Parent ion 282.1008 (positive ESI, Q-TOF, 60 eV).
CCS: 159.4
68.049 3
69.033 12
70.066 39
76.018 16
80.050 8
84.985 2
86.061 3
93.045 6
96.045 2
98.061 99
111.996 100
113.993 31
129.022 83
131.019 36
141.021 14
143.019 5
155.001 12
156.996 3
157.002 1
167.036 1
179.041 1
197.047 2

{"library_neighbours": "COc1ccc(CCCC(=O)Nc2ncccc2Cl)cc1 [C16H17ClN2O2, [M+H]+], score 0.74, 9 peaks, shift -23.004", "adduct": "[M+H]+", "candidate_formulas": "C8H13F2N5O4 (-0.1 ppm), C13H16ClN3O2 (+1.5 ppm), C11H12F5N3 (-5.7 ppm); 24 CHNOPSFCl formulas within 10 ppm", "formula": "C13H16ClN3O2", "fragments": "155.001 C6H4ClN2O+; 141.021 C6H6ClN2+; 129.022 C5H6ClN2+; 111.996 C5H3ClN+; 98.061 C5H8NO+; 76.018 C5H2N+; 70.066 C4H8N+; 69.033 C4H5O+", "smiles": "CCC(=O)N1CCC(C(=O)Nc2cc(Cl)ccn2)C1", "name": "N-(4-chloropyridin-2-yl)-1-propanoylpyrrolidine-3-carboxamide"}
